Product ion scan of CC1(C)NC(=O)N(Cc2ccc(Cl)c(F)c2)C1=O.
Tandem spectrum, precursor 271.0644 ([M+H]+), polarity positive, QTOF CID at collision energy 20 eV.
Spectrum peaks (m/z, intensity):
84.0443 2
113.0713 52
141.0662 41
143.0060 100
271.0649 19
